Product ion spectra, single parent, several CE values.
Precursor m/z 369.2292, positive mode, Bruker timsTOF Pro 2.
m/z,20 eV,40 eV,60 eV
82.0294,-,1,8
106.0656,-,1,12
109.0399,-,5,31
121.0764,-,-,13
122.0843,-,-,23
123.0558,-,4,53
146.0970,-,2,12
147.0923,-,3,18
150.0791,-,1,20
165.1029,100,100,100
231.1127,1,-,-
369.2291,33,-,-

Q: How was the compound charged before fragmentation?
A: [M+H]+
Q: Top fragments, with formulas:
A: 165.1029 C9H13N2O+, 150.0791 C8H10N2O+, 147.0923 C9H11N2+, 146.0970 C10H12N+, 123.0558 C6H7N2O+, 122.0843 C7H10N2+, 121.0764 C7H9N2+, 109.0399 C5H5N2O+
Q: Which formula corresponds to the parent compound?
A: C21H28N4O2
Q: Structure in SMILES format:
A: c1ccccc1N1CCCC(N(C)C(=O)c2cn(C)nc2C(C)(C)C)C1=O
Q: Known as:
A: 3-tert-butyl-N,1-dimethyl-N-(2-oxo-1-phenylpiperidin-3-yl)-1H-pyrazole-4-carboxamide
